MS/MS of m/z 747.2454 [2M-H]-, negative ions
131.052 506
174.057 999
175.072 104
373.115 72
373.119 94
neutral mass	374.1267
formula	C22H18N2O4
fragments	373.119 C22H17N2O4-; 174.057 C10H8NO2-
name	N-{[4-(furan-2-amido)phenyl]methyl}-2H-chromene-3-carboxamide
smiles	O=C(NCc1ccc(NC(=O)c2ccco2)cc1)C1=Cc2ccccc2OC1
instrument	Bruker timsTOF Pro 2
collision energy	60 eV
ccs	276.2
